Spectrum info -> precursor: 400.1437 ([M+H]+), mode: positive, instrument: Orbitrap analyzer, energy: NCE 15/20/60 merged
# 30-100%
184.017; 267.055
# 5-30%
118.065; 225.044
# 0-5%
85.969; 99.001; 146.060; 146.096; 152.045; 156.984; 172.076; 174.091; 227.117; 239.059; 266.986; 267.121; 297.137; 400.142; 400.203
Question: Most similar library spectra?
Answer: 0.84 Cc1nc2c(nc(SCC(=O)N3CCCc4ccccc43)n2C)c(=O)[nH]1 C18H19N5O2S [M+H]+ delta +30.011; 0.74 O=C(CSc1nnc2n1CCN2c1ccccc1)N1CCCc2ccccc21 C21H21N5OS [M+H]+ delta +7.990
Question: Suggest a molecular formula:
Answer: C19H21N5O3S
Question: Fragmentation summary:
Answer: 267.055 C10H11N4O3S+; 239.059 C9H11N4O2S+; 225.044 C8H9N4O2S+; 118.065 C8H8N+
Question: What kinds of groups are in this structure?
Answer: amide, thioether, benzene ring, imidazole, pyrimidine
Question: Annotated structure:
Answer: Cn1c(=O)c2nc(SCC(=O)N3CCCc4ccccc43)n(C)c2n(C)c1=O
